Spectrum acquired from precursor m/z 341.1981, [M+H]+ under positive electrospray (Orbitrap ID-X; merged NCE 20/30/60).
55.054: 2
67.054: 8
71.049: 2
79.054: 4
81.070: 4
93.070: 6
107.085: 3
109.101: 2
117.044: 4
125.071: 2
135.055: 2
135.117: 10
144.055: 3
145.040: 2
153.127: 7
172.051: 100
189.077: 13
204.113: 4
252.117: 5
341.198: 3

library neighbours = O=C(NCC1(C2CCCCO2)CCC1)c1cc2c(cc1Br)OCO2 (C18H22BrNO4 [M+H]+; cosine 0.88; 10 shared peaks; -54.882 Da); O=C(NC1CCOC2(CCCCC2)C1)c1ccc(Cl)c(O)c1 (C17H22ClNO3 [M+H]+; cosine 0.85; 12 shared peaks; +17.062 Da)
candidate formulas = C11H26ClFN8O (+1.8 ppm), C19H24N4O2 (+2.6 ppm), C11H28N6O4S (+4.6 ppm); 19 CHNOPSFCl formulas within 5 ppm
formula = C19H24N4O2
smiles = O=C(NC1CCOC2(CCCCC2)C1)c1cccnc1-n1cccn1
